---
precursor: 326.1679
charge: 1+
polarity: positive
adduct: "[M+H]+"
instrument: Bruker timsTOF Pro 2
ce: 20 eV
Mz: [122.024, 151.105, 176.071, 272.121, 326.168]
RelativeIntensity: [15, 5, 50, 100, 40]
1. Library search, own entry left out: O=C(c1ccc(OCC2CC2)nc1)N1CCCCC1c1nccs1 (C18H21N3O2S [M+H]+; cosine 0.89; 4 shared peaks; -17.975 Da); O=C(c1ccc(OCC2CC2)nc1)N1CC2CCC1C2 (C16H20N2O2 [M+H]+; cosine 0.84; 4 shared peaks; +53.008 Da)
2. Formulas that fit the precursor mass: C16H21F2N3O2 (+1.4 ppm), C13H22F3N3O3 (-2.2 ppm), C9H18F3N9O (+6.1 ppm), C14H20F5N3 (+8.9 ppm); 30 CHNOPSFCl formulas within 10 ppm
3. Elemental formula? C16H21F2N3O2
4. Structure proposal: O=C(c1ccc(OCC2CC2)nc1)N1CCN(CC(F)F)CC1
